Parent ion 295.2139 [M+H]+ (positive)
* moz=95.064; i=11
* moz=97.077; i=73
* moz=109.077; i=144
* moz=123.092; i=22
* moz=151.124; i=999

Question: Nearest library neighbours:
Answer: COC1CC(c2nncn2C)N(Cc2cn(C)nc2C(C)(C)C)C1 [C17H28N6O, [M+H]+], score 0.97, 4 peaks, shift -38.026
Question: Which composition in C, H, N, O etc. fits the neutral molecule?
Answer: C15H26N4O2
Question: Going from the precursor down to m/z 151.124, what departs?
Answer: C6H12N2O2
Question: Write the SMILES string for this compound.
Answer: CN(CCN1CCOC1=O)Cc1cn(C)nc1C(C)(C)C
Question: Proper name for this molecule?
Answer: 3-(2-{[(3-tert-butyl-1-methyl-1H-pyrazol-4-yl)methyl](methyl)amino}ethyl)-1,3-oxazolidin-2-one
Question: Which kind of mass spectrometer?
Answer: Bruker timsTOF Pro 2
Question: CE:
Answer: 20/40/60 eV combined
Question: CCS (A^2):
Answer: 172.1
